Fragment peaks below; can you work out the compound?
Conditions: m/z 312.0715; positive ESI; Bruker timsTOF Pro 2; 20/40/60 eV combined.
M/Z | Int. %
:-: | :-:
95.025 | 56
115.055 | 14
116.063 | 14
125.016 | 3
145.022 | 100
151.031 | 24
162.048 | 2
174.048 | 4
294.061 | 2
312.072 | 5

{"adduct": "[M+H]+", "formula": "C14H12ClF2N3O", "smiles": "O=C(NC1CC1c1cccc(Cl)c1)c1ccn(C(F)F)n1"}
